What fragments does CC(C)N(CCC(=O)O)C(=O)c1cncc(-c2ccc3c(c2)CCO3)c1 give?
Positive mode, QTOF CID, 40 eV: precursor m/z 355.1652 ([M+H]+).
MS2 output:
130.087=53 [C6H12NO2+]
167.074=43 [C12H9N+]
168.082=61 [C12H10N+]
171.081=80
196.076=796 [C13H10NO+]
198.092=258 [C13H12NO+]
224.071=776 [C14H10NO2+]
226.087=1000 [C14H12NO2+]
241.098=138 [C14H13N2O2+]
242.084=149
253.097=866 [C15H13N2O2+]
283.145=108 [C17H19N2O2+]
313.119=694 [C17H17N2O4+]
355.166=371 [C20H23N2O4+]
Ion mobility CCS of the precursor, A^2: 191.9
